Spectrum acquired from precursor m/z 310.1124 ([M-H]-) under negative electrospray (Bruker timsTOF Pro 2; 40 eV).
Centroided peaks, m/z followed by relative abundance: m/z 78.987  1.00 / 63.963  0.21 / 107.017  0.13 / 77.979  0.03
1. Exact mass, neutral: 311.1191
2. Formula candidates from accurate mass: C15H19ClFN3O (-1.3 ppm), C15H21NO4S (+1.8 ppm), C12H20ClF2N3O2 (-4.9 ppm); 35 CHNOPSFCl formulas within 10 ppm
3. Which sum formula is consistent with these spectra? C15H21NO4S
4. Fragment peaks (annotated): 107.017 C3H7O2S-; 78.987 CH3O2S-; 77.979 CH2O2S-; 63.963 O2S-
5. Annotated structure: CCS(=O)(=O)CC(=O)NCC1CCOC1c1ccccc1
